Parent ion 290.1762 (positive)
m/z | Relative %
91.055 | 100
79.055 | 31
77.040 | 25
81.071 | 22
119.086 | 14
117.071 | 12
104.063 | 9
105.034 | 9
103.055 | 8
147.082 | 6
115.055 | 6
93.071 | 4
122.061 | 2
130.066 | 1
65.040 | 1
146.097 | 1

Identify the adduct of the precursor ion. [M+H]+
Candidate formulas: C14H24FNO4 (0.0 ppm), C17H23NO3 (+3.9 ppm), C15H25F2NS (+4.7 ppm), C12H21F2N5O (-8.6 ppm), C10H20FN7O2 (+9.2 ppm); 12 CHNOPSFCl formulas within 10 ppm
Formula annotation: C17H23NO3
Major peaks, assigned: 119.086 C9H11+, 91.055 C7H7+, 81.071 C6H9+, 79.055 C6H7+, 77.040 C6H5+
What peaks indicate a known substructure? 105.034 = benzoyl; 91.055 = benzyl/tropylium; 77.040 = phenyl
Candidate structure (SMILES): O=C(O)C1CCC(NC(=O)c2cccc(C(C)C)c2)CC1
MS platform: Bruker timsTOF Pro 2
Which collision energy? 60 eV
Collision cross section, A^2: 175.1
